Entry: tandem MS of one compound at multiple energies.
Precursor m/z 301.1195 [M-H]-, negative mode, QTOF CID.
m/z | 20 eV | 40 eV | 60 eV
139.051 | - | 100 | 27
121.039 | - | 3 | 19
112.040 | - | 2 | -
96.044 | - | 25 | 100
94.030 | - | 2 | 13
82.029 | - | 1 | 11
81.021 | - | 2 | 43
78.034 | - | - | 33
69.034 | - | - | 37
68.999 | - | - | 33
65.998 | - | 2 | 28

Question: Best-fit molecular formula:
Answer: C16H18N2O4
Question: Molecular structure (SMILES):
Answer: Cc1noc(C)c1C(=O)NCC(C)(C(=O)O)c1ccccc1
